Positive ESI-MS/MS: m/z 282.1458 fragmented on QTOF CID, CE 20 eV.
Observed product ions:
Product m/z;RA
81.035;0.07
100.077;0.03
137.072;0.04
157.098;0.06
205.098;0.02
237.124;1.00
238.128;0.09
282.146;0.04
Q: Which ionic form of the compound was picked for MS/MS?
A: [M+H]+
Q: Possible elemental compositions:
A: C13H19N3O4 (+3.4 ppm), C13H19F4NO (-6.2 ppm), C10H23N3O4S (-8.5 ppm), C8H17F2N7O2 (-9.4 ppm); 17 CHNOPSFCl formulas within 10 ppm
Q: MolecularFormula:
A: C13H19N3O4
Q: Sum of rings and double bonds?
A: 6
Q: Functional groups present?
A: amide; methoxy; tertiary amine; pyrrolidine; furan
Q: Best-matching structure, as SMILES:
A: o1cccc1CNC(=O)CN1CC(OC)CC1C(N)=O
